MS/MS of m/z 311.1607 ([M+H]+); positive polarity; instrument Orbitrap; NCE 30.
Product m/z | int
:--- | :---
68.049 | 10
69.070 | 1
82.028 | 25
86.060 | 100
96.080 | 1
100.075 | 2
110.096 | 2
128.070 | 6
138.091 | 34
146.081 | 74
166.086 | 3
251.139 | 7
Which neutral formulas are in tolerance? C14H28FO2PS (+0.8 ppm), C15H22N2O5 (+1.8 ppm), C12H23FN2O6 (-1.9 ppm); 17 CHNOPSFCl formulas within 5 ppm. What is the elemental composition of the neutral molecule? C15H22N2O5. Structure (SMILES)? COC(=O)C1CC(O)CN1C(=O)C(c1cc(C)no1)C(C)C.
